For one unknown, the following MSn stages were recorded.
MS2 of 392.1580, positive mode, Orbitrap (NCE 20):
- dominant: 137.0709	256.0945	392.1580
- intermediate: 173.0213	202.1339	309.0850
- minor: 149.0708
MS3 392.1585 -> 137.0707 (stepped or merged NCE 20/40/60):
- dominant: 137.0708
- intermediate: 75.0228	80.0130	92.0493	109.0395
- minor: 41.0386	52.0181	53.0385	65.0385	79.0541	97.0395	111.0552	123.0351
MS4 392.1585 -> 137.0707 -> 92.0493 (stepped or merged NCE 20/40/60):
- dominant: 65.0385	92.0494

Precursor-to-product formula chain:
C20H21F3N3O2+ -(C13H12F3NO)-> C7H9N2O+ -(CH3NO)-> C6H6N+
Adduct	[M+H]+
Formula	C20H20F3N3O2
Smiles	c1cc(=O)n(C2CCN(C(=O)c3cccc(C(F)(F)F)c3)CC2)nc1C1CC1
